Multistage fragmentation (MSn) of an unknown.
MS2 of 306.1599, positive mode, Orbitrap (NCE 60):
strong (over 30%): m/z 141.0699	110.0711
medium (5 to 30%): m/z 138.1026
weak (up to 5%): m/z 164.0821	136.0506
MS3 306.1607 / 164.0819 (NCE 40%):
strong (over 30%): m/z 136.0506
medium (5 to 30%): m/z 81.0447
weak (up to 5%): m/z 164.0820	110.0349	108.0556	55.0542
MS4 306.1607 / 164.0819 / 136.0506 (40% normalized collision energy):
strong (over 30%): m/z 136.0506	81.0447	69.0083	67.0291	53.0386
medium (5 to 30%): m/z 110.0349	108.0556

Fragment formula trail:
C19H20N3O+, minus C11H10 gives C8H10N3O+, minus C2H4 gives C6H6N3O+
Question: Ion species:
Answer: [M+H]+
Question: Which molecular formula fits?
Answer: C19H19N3O
Question: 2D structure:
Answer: c1ccc2cc(CC(=O)Nc3cc(C4CCC4)[nH]n3)ccc2c1
Question: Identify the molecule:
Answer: CDK5 inhibitor 20-223
